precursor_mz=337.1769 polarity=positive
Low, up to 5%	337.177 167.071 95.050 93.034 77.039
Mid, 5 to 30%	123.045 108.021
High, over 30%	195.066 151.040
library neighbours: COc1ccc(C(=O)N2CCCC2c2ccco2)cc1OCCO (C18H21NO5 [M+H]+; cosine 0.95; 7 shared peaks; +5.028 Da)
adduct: [M+H]+
formula: C17H24N2O5
fragments: 195.066 C10H11O4+; 151.040 C8H7O3+; 123.045 C7H7O2+
smiles: COc1ccc(C(=O)N2CCN3CCOCC3C2)cc1OCCO
instrument: Bruker timsTOF Pro 2
collision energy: stepped 20/40/60 eV
ccs: 183.6
